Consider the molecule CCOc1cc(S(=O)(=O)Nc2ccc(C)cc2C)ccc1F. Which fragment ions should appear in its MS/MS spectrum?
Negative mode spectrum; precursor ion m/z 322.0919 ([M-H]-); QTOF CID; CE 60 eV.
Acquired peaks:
strong (>30%): 110.018 [C6H3FO-] 126.013
medium (5-30%): 89.003 [C6HO-] 90.011 [C6H2O-] 137.041 [C8H6FO-] 161.040 177.072 201.072
Collision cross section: 176.6
